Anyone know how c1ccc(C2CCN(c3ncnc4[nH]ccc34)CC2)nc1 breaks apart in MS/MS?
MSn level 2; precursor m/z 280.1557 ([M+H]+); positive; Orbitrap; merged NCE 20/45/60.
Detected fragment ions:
(117.0570,24) C8H7N+ / (118.0648,15) C8H8N+ / (120.0805,4) C8H10N+ / (130.0649,10) C9H8N+ / (131.0727,24) C9H9N+ / (132.0805,3) C9H10N+ / (144.0806,6) C10H10N+ / (146.0961,94) C10H12N+ / (147.0663,6) C7H7N4+ / (278.1404,2) / (280.1558,100) C16H18N5+
